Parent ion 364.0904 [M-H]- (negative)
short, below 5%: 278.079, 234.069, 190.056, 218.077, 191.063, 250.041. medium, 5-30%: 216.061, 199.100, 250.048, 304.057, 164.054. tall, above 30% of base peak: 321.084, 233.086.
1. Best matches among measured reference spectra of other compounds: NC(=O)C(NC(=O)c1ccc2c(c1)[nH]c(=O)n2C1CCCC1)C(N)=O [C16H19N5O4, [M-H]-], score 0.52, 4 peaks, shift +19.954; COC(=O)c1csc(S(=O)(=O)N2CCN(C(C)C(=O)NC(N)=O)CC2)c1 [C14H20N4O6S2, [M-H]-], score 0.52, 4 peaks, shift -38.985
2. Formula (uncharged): C15H19N5O2S2
3. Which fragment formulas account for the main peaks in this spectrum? 321.084 C14H17N4OS2-, 304.057 C14H14N3OS2-, 250.048 C11H12N3S2-, 216.061 C11H10N3S-
4. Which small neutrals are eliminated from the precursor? CHNO (isocyanic acid) to 321.084
5. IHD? 9
6. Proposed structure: CC(Sc1nc(N)c2c3c(sc2n1)CCCCC3)C(=O)NC(N)=O
7. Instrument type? Bruker timsTOF Pro 2
8. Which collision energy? stepped 20/40/60 eV
9. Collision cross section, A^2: 257.1
